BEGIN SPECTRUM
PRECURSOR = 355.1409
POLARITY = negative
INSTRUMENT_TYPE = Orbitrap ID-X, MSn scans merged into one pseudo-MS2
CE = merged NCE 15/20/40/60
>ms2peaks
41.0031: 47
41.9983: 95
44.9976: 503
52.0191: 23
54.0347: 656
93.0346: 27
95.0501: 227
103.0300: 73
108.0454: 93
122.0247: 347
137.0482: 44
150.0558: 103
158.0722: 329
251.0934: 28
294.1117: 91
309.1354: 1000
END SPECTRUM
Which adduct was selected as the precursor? [M+HCOO]-. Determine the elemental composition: C17H18N4O2. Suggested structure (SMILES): c1cc(-c2cc(CNC(=O)c3cc(C)oc3C)n(C)n2)ccn1.
